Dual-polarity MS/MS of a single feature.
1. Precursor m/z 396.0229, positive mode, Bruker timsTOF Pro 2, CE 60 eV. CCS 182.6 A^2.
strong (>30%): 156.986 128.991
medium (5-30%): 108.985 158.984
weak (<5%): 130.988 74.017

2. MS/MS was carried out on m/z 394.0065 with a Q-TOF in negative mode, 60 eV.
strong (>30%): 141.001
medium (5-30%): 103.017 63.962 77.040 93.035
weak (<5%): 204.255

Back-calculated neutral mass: 395.0156 from 396.0229 as [M+H]+; 395.0138 from 394.0065 as [M-H]-.
FORMULA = C16H11ClFN3O4S
FRAGMENTS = from the [M+H]+ precursor, 156.986 C8HN2S+, 128.991 C6H3ClF+
SMILES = c1(S(=O)(=O)n2nc(OC(=O)c3ccc(F)cc3Cl)cc2N)ccccc1
